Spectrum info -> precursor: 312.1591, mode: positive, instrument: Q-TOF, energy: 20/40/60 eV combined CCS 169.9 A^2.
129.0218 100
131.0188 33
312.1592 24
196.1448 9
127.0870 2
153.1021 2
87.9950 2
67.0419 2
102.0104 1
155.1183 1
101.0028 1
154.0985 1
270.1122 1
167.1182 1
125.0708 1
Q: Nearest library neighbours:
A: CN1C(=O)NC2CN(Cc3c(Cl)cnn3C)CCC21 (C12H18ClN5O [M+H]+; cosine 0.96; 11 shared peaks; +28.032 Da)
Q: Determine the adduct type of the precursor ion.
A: [M+H]+
Q: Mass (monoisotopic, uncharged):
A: 311.1513
Q: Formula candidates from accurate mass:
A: C9H19F2N7O3 (+0.3 ppm), C14H22ClN5O (+1.7 ppm), C15H17N7O (+7.6 ppm), C7H18F5N7O (+8.1 ppm), C11H26ClN5OS (-9.1 ppm); 30 CHNOPSFCl formulas within 10 ppm
Q: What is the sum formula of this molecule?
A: C14H22ClN5O
Q: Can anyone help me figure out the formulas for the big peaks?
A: 196.1448 C10H18N3O+, 129.0218 C5H6ClN2+
Q: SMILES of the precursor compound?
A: CC(C)N1C(=O)NC2CN(Cc3c(Cl)cnn3C)CCC21
